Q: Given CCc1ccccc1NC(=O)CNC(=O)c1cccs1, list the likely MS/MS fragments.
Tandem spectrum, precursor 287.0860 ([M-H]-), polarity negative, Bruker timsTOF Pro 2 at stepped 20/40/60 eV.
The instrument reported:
BIG PEAKS (30-100%)	287.086 / 203.083
MID-SIZE PEAKS (5-30%)	175.087 / 165.997 / 120.082 / 82.997
Collision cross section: 167.9
